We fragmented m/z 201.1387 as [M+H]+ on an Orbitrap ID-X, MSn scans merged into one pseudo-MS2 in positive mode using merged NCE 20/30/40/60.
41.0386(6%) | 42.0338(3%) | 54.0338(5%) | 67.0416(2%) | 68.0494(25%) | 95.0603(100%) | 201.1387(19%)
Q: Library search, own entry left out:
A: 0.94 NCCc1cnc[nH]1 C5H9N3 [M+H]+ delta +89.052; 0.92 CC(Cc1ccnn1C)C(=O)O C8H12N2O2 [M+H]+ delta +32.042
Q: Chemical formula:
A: C13H16N2
Q: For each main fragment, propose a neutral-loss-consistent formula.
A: 95.0603 C5H7N2+
Q: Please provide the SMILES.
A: Cc1cccc(C(C)c2cnc[nH]2)c1C
